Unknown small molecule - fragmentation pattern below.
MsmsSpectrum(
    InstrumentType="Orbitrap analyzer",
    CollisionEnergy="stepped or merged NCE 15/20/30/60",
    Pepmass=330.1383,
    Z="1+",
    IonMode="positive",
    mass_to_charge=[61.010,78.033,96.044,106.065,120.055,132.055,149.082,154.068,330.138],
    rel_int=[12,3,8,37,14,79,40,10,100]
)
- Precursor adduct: [M+H]+
- Formula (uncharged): C16H19N5OS
- Assigned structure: CSCCC(C(=O)NCc1nnc2ccccn12)n1cccc1
- Substance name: 4-(methylsulfanyl)-2-(1H-pyrrol-1-yl)-N-([1,2,4]triazolo[4,3-a]pyridin-3-ylmethyl)butanamide
